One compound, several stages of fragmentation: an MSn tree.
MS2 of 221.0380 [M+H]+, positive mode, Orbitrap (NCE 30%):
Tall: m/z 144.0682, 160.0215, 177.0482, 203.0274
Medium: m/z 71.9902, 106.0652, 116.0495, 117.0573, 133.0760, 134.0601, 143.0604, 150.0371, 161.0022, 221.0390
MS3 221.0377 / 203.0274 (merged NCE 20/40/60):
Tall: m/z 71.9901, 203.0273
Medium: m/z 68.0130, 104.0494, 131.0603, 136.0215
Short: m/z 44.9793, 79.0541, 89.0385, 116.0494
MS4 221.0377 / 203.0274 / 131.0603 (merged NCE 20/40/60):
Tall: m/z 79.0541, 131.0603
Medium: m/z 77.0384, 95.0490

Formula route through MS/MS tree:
C10H9N2O2S+, minus H2O gives C10H7N2OS+
Formula	C10H8N2O2S
Smiles	Nc1c(-c2ccccc2)nsc1C(=O)O
Name	4-amino-3-phenyl-1,2-thiazole-5-carboxylic acid
